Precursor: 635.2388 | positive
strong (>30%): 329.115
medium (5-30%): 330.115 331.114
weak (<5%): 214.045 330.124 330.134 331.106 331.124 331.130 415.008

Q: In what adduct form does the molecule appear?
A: [2M+Na]+
Q: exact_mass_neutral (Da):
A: 306.1249
Q: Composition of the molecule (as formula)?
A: C12H22N2O5S
Q: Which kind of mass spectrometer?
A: Bruker timsTOF Pro 2
Q: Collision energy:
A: 60 eV
Q: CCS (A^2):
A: 244.3
